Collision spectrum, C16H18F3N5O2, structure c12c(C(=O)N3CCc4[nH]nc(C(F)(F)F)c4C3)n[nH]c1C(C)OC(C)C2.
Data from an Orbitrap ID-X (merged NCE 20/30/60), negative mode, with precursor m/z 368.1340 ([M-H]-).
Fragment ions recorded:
**strong (over 30%)** 41.998 [CNO-]; 132.056 [C7H6N3-]; 161.033 [C6H4F3N2-]; 170.053 [C7H6F2N3-]; 176.082 [C9H10N3O-]; 194.093 [C9H12N3O2-]; 348.128 [C16H16F2N5O2-]; 368.135 [C16H17F3N5O2-]
**medium (5 to 30%)** 107.061 [C6H7N2-]; 113.020; 150.047 [C7H5FN3-]; 150.067 [C7H8N3O-]; 190.059 [C7H7F3N3-]; 206.093 [C10H12N3O2-]; 300.116; 308.115 [C16H14N5O2-]; 325.128 [C15H16F3N4O-]
**weak (up to 5%)** 162.067 [C8H8N3O-]; 163.048 [C6H6F3N2-]; 197.073
